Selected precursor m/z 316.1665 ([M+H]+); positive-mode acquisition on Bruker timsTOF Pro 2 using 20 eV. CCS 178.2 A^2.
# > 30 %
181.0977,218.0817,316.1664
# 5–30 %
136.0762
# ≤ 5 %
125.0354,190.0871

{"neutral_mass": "315.1583", "formula": "C17H21N3O3", "rdbe": "9", "groups": "amide; benzene ring", "smiles": "CC(C)(C)c1noc(CCC(=O)N2CCOc3ccccc32)n1"}
